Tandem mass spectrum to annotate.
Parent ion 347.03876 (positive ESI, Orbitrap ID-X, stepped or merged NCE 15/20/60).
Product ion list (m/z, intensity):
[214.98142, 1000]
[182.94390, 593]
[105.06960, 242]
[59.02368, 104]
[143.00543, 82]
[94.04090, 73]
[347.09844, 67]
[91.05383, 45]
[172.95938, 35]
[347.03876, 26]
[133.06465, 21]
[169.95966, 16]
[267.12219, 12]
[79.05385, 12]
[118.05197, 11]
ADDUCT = [M+H]+
NEUTRAL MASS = 346.0317
PRECURSOR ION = C16H16BrN2O2+
FRAGMENTS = 214.98142 C7H8BrN2O+, 182.94390 C7H4BrO+, 105.06960 C8H9+
DIAGNOSTIC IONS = 91.05383 = benzyl/tropylium
FORMULA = C16H15BrN2O2
RDBE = 10
GROUPS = amide, benzene ring, aryl bromide
SMILES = O=C(CCc1ccccc1)NNC(=O)c1ccccc1Br
